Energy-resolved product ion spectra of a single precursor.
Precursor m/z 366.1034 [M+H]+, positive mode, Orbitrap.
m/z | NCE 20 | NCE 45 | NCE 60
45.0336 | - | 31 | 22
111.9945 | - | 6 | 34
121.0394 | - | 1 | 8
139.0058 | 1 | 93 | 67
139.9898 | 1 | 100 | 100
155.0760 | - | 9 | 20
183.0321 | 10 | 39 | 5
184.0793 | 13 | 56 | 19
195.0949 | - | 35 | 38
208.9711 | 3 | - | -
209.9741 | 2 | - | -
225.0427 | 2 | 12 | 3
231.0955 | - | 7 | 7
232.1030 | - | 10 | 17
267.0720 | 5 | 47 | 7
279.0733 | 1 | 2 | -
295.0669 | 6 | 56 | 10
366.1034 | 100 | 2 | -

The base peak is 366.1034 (C17H21ClN3O2S+) when the collision energy is low and 139.9898 (C6H3ClNO+) when it is high.
1. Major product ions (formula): 225.0427 C10H10ClN2O2+; 195.0949 C10H15N2S+; 184.0793 C9H14NOS+; 183.0321 C8H8ClN2O+; 155.0760 C8H13NS+; 139.9898 C6H3ClNO+; 139.0058 C6H4ClN2+; 111.9945 C5H3ClN+
2. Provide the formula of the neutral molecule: C17H20ClN3O2S
3. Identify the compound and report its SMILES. CC(C)(C)c1csc(C2CN(C(=O)c3ccncc3Cl)CCO2)n1
